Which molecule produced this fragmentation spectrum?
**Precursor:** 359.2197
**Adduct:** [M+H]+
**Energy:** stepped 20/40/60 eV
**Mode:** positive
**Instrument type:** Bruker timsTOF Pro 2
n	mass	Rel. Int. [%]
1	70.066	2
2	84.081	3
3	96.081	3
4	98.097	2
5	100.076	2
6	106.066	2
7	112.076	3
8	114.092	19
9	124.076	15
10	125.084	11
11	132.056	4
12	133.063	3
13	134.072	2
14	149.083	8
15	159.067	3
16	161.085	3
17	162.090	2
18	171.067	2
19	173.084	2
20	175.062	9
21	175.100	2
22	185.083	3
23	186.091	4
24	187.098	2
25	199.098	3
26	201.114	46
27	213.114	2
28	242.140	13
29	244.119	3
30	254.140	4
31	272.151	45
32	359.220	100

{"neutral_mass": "358.2117", "fragments": "272.151 C14H18N5O+; 201.114 C11H13N4+; 114.092 C6H12NO+", "formula": "C18H26N6O2", "smiles": "Cn1ncc2c(NC3CCCN(CCN4CCOCC4)C3=O)ccnc21"}
